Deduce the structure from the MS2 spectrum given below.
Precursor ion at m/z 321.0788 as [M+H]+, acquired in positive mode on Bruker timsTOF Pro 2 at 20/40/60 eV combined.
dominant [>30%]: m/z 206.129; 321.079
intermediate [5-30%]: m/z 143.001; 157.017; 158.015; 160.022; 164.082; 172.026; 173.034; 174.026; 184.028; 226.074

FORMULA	C11H17ClN4O3S
SMILES	COc1ncc(Cl)c(N2CC(C)C(CS(N)(=O)=O)C2)n1
NAME	rac-[(3R,4R)-1-(5-chloro-2-methoxypyrimidin-4-yl)-4-methylpyrrolidin-3-yl]methanesulfonamide
